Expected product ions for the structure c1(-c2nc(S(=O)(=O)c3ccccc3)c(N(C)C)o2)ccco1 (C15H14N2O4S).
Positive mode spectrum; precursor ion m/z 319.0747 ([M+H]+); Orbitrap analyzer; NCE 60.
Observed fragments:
42.0336 41 C2H4N+
57.0570 243
58.0285 48
72.0440 257
73.0518 72
78.0334 35
94.0285 38 C5H4NO+
95.0124 905
97.0103 114 C5H5S+
105.0696 39
106.0284 259 C6H4NO+
107.0363 52 C6H5NO+
108.0441 999 C6H6NO+
109.0104 242
123.0676 257
125.0053 139 C6H5OS+
134.0234 196 C7H4NO2+
149.0708 49 C8H9N2O+
178.0737 506 C9H10N2O2+
